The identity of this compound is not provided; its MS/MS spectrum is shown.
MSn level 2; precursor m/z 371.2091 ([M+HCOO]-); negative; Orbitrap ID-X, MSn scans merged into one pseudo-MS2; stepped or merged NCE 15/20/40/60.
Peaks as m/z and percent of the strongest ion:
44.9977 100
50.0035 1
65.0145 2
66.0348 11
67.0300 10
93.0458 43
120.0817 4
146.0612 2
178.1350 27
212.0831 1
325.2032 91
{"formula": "C19H26N4O", "smiles": "Cc1cccc(C)c1NC(=O)c1cnn(CCN2CCCCC2)c1"}
